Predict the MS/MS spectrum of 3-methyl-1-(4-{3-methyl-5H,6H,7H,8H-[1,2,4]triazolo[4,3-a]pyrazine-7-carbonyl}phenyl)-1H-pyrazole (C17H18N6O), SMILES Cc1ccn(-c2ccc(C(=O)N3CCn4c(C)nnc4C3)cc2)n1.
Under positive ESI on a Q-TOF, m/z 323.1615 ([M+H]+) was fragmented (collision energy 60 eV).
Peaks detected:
• m/z 89.0388: 0.24 <C7H5+>
• m/z 103.0544: 0.24
• m/z 116.0499: 1.00 <C8H6N+>
• m/z 130.0656: 0.45 <C9H8N+>
• m/z 155.0608: 0.26 <C10H7N2+>
• m/z 156.0683: 0.27 <C10H8N2+>
• m/z 157.0763: 0.52 <C10H9N2+>
• m/z 185.0712: 0.34 <C11H9N2O+>
Ion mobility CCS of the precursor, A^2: 186.0
